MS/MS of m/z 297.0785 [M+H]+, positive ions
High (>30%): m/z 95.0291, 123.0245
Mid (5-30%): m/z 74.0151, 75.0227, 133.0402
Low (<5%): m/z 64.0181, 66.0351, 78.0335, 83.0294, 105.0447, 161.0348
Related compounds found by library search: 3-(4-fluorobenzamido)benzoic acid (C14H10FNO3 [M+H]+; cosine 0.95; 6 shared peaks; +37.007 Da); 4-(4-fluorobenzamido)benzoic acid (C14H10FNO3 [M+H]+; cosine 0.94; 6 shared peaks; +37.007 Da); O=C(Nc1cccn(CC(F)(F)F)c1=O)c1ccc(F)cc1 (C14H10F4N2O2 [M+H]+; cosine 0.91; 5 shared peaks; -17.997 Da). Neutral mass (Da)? 296.0710. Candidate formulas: C15H9FN4O2 (+0.9 ppm), C14H13FO6 (+5.4 ppm), C9H13F5O5 (+9.8 ppm); 54 CHNOPSFCl formulas within 10 ppm. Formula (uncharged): C15H9FN4O2. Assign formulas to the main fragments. 95.0291 C6H4F+; 75.0227 C6H3+. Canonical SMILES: Cc1noc2ncc(-c3nnc(-c4ccc(F)cc4)o3)cc12. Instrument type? Bruker timsTOF Pro 2. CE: 60 eV. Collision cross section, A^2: 169.0.
